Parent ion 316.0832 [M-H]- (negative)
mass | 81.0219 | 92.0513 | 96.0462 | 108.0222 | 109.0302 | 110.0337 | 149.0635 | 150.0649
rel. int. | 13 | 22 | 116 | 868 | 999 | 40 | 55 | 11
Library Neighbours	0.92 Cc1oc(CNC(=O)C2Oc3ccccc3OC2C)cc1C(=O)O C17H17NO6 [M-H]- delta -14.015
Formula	C16H15NO6
Precursor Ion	C16H14NO6-
Fragments	149.0635 C9H9O2-, 109.0302 C6H5O2-, 108.0222 C6H4O2-, 96.0462 C5H6NO-
Smiles	CC1Oc2ccccc2OC1C(=O)NCc1ccc(C(=O)O)o1
Instrument	Bruker timsTOF Pro 2
Collision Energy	60 eV
Ccs	176.9
